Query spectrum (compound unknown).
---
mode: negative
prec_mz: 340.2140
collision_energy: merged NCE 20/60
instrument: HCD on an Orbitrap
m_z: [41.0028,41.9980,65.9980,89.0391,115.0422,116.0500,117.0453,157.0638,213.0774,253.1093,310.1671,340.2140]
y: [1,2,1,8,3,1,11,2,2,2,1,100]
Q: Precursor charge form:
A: [M-H]-
Q: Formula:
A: C19H27N5O
Q: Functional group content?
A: amide, tertiary amine, benzene ring, piperidine
Q: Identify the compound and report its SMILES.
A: C(=O)(c1n[nH]nc1-c1ccccc1)N1CCC(CN(C)C(C)C)CC1
